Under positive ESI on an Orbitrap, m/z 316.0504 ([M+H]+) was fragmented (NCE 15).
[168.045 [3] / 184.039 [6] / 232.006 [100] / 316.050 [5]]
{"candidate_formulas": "C9H12ClF2N3O5 (-0.7 ppm), C7H15Cl2N7OS (-1.5 ppm), C13H9N5O3S (+1.6 ppm), C10H16ClF2N3S2 (-3.5 ppm), C10H7F6N3O2 (-3.6 ppm); 37 CHNOPSFCl formulas within 5 ppm", "formula": "C13H9N5O3S", "smiles": "N(c1ncn[nH]1)S(=O)(=O)c1ccc2c3c(cccc13)C(=O)N2"}
